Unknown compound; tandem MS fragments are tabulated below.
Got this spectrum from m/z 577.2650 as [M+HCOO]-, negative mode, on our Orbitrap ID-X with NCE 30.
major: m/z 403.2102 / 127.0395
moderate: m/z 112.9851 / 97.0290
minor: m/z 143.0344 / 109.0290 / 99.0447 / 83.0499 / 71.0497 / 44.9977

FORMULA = C29H40O9
NP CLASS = Terpenoids / Steroids / Cardenolides
SMILES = CC1CC(O)C2(O)OC3CC4(C=O)C(CCC5C4CCC4(C)C(C6=CC(=O)OC6)CCC54O)CC3OC2O1
